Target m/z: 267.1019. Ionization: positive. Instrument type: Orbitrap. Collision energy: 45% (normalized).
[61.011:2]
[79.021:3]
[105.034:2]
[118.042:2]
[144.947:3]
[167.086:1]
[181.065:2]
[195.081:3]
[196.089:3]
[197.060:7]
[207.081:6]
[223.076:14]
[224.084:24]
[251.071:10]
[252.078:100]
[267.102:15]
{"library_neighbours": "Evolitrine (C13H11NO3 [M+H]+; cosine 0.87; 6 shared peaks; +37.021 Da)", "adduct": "[M]+", "formula": "C17H15O3+", "neutral_losses": "CH3 (a methyl radical) to 252.078", "class": "O-methylated flavonoids", "np_class": "Shikimates and Phenylpropanoids / Flavonoids / Flavones", "groups": "phenol, methoxy, benzene ring", "smiles": "COc1c(C)c(O)cc2[o+]c(-c3ccccc3)ccc12", "name": "Dracorhodin", "main_family": "Arecaceae"}
